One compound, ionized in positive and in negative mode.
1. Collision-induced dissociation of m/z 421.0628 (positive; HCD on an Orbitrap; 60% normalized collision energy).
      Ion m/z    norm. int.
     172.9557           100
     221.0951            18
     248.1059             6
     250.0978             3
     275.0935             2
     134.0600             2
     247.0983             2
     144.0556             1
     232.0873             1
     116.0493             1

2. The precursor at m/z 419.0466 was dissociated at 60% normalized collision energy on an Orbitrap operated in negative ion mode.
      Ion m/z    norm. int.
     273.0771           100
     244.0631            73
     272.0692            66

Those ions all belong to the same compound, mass 420.0555 from 421.0628 as [M+H]+; 420.0539 from 419.0466 as [M-H]-.
Formula	C22H14Cl2N4O
Fragments	from the [M-H]- precursor, 273.0771 C16H9N4O-
Smiles	O=C(Nc1ccc2[nH]nc(-c3ccc4[nH]ccc4c3)c2c1)c1c(Cl)cccc1Cl
Name	MD2-TLR4-IN-1
